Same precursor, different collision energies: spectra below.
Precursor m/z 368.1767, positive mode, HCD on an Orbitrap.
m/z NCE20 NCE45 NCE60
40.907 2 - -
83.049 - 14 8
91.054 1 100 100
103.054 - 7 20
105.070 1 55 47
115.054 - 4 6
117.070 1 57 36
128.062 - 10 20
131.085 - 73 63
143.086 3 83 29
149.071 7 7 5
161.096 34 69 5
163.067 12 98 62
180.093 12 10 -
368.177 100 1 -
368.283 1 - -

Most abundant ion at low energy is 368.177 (C21H23FN3O2+); at high energy it is 91.054 (C7H7+).
Question: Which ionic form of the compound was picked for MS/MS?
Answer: [M+H]+
Question: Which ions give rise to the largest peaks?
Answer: 180.093 C9H11FN3+; 163.067 C9H8FN2+; 161.096 C11H13O+; 143.086 C11H11+; 131.085 C10H11+; 117.070 C9H9+; 105.070 C8H9+; 103.054 C8H7+
Question: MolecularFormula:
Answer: C21H22FN3O2
Question: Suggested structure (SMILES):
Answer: c1ccc(C2(C(=O)NCc3nc4cc(F)ccc4n3C)CCOCC2)cc1
